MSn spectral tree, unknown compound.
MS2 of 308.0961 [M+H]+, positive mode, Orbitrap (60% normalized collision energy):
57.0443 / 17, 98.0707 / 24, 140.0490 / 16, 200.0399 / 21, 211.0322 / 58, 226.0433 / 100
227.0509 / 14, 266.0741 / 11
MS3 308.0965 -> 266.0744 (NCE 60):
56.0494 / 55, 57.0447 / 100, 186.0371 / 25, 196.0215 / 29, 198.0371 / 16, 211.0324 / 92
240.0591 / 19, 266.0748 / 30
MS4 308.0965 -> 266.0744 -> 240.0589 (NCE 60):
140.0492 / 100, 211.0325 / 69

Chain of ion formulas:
C16H14N5S+ -(CH2N2)-> C15H12N3S+ -(C2H2)-> C13H10N3S+
FORMULA	C16H13N5S
SMILES	Cc1cc(N)n(-c2ncnc3scc(-c4ccccc4)c23)n1
